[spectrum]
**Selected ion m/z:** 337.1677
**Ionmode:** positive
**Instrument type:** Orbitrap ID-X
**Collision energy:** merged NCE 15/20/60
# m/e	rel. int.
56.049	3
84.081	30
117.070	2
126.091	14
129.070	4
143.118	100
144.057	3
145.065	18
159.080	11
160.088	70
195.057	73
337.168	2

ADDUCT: [M+H]+
FORMULA: C18H25ClN2O2
SMILES: COc1ccc2c(c1Cl)C(NC1CCN(C(C)=O)CC1)CCC2
